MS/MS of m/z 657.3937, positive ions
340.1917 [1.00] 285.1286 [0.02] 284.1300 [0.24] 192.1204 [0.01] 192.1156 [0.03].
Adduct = [2M+Na]+
Neutral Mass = 317.2016
Formula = C17H24FN5
Fragments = 340.1917 C17H24FN5Na+; 284.1300 C15H15FN5+
Smiles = N(Cc1cccc(F)c1)(Cc1nnnn1C(C)(C)C)C1CCC1
Instrument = Bruker timsTOF Pro 2
Collision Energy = 20/40/60 eV combined
Ccs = 243.9
